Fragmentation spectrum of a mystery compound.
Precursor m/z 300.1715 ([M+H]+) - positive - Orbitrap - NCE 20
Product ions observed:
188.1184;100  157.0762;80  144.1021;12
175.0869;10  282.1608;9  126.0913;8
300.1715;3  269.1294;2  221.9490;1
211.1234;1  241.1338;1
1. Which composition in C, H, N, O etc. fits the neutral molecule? C17H21N3O2
2. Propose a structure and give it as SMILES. CN(Cc1cc(-c2ccccc2)n[nH]1)C(=O)C1(O)CCCC1
